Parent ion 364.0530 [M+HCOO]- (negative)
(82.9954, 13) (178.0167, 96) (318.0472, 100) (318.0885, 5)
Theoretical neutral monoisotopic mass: 319.0546. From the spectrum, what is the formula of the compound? C15H14ClN3OS. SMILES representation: OC(CCNc1ncnc2ccc(Cl)cc12)c1ccsc1. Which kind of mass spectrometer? Orbitrap ID-X. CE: NCE 15/20/60 merged.
